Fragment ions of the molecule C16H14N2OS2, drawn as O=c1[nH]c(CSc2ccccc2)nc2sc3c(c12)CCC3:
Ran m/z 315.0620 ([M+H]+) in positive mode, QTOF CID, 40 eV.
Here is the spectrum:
# low abundance, below 5%
122.0109, 136.0224, 160.0221, 165.0251, 166.0326, 177.0487, 180.0303, 187.0331, 188.0170
# less abundant, 5-30%
162.0375, 163.0334, 164.0172
# abundant, above 30% of base peak
178.0330, 205.0437
CCS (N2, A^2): 169.4
